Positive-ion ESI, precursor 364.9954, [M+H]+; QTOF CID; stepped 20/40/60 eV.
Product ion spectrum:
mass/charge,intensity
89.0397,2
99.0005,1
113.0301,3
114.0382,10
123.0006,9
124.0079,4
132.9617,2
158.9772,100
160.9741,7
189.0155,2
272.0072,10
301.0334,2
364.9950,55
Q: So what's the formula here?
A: C13H14Cl2N2O2S2
Q: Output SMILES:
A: C(Cc1ncc(C)s1)NS(=O)(=O)Cc1cc(Cl)cc(Cl)c1
